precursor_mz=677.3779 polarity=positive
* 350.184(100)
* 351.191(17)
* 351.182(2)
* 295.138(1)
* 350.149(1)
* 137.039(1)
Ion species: [2M+Na]+. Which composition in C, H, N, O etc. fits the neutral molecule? C19H25N3O2. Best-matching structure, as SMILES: CCc1noc(CCCC(=O)NC2CCCCc3ccccc32)n1. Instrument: Bruker timsTOF Pro 2. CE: 60 eV. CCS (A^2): 251.3.
